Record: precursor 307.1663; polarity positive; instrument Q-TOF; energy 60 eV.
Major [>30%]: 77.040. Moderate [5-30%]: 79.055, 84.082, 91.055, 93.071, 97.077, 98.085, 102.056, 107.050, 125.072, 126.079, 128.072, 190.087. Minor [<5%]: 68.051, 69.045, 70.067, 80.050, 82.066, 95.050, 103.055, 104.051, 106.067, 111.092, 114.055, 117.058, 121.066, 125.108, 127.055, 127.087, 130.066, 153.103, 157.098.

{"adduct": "[M+H]+", "neutral_mass": "306.1580", "formula": "C16H22N2O4", "diagnostic_ions": "77.040 = phenyl", "smiles": "c1ccccc1OC(=O)N1CCCN(C(C)C(=O)OC)CC1", "name": "phenyl 4-(1-methoxy-1-oxopropan-2-yl)-1,4-diazepane-1-carboxylate"}
